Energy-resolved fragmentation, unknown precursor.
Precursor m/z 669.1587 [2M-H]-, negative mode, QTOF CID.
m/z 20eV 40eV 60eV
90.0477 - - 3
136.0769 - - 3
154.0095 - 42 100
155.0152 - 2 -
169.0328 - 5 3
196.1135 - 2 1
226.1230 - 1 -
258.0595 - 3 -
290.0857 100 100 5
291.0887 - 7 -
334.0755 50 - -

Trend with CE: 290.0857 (C15H16NO3S-) dominant early, 154.0095 (C7H6O2S-) dominant late.
Q: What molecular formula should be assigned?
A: C16H17NO5S
Q: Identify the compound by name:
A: 2-{3-[(2-methoxyphenyl)(methyl)sulfamoyl]phenyl}acetic acid
Q: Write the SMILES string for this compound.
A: COc1ccccc1N(C)S(=O)(=O)c1cccc(CC(=O)O)c1
